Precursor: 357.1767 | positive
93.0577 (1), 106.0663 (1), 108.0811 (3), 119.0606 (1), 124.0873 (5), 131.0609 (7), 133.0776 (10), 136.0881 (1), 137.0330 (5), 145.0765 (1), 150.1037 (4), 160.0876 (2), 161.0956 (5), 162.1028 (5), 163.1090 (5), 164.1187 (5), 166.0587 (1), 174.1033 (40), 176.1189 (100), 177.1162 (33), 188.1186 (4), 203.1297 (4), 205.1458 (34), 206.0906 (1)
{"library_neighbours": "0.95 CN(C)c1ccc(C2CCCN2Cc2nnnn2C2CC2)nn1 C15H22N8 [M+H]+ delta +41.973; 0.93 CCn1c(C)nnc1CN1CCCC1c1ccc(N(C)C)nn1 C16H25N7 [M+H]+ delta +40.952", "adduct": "[M+H]+", "neutral_mass": "356.1685", "formula": "C14H19F3N8", "precursor_ion": "C14H20F3N8+", "fragments": "205.1458 C11H17N4+, 176.1189 C10H14N3+, 174.1033 C10H12N3+, 133.0776 C8H9N2+, 131.0609 C8H7N2+", "groups": "tertiary amine, pyrrolidine, trifluoromethyl", "smiles": "C(F)(F)(F)Cn1nnnc1CN1CCCC1c1ccc(N(C)C)nn1", "instrument": "Bruker timsTOF Pro 2", "collision_energy": "40 eV", "ccs": "178.0"}
